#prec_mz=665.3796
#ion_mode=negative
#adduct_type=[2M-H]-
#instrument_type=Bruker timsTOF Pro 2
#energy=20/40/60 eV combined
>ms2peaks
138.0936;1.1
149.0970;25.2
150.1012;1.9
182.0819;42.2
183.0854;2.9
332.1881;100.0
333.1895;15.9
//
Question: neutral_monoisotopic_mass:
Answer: 333.1940
Question: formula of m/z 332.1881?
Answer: C19H26NO4-
Question: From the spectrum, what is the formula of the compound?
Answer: C19H27NO4
Question: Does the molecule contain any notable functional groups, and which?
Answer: carboxylic acid, amide, benzene ring, piperidine
Question: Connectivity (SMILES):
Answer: CC(C)(C)c1ccc(OCCC(=O)N2CCC(C(=O)O)CC2)cc1
